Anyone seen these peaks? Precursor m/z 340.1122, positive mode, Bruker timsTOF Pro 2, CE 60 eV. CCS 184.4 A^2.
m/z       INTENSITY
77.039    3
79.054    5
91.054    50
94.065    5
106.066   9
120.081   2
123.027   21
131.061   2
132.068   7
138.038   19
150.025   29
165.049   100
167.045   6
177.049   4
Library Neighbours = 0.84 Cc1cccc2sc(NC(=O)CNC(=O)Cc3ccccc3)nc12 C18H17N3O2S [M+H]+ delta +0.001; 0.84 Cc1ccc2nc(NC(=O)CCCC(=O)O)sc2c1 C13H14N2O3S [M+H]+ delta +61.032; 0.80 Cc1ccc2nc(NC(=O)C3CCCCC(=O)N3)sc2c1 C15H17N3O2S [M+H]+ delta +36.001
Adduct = [M+H]+
Formula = C18H17N3O2S
Fragments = 165.049 C8H9N2S+, 150.025 C7H6N2S+, 106.066 C7H8N+, 91.054 C7H7+, 79.054 C6H7+
Smiles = Cc1ccc2nc(NC(=O)CNC(=O)Cc3ccccc3)sc2c1
